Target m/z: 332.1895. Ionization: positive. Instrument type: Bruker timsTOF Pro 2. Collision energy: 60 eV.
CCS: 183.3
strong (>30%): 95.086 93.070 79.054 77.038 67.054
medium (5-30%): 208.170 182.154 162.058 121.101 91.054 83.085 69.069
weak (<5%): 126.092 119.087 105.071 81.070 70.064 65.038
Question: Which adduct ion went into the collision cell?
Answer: [M+H]+
Question: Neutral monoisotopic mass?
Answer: 331.1817
Question: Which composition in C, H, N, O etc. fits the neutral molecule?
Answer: C16H29NO4S
Question: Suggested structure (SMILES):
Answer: COCCN(C(=O)CCC1CCCCC1)C1CCS(=O)(=O)C1
Question: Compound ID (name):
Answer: 3-cyclohexyl-N-(1,1-dioxo-1lambda6-thiolan-3-yl)-N-(2-methoxyethyl)propanamide
